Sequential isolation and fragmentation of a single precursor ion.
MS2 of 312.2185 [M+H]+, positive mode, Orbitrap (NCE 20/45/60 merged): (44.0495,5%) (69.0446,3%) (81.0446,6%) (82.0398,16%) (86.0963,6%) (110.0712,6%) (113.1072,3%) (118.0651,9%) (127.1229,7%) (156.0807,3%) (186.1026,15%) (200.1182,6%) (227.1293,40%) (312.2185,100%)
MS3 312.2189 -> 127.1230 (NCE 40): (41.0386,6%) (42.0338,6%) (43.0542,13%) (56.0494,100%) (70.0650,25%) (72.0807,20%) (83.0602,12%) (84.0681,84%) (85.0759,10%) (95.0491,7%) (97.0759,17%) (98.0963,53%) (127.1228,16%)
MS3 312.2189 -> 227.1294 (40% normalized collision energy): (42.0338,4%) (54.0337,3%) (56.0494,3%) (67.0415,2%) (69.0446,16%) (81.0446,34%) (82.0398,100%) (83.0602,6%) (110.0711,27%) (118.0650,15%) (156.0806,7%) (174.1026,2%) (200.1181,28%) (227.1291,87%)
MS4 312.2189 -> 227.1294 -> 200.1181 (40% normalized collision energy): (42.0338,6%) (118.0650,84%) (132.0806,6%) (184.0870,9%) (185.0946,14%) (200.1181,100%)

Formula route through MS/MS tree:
C18H26N5+ -(C11H11N3)-> C7H15N2+
C18H26N5+ -(C5H11N)-> C13H15N4+ -(CHN)-> C12H14N3+
Formula: C18H25N5
Smiles: CCCN1CCN(c2nc(-c3cccc(C)c3)nnc2C)CC1
Name: 6-methyl-3-(3-methylphenyl)-5-(4-propylpiperazin-1-yl)-1,2,4-triazine
